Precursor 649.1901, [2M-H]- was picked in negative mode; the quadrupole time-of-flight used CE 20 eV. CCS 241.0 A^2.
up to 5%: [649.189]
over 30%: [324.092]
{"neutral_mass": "325.0984", "formula": "C15H19NO5S", "fragments": "324.092 C15H18NO5S-"}
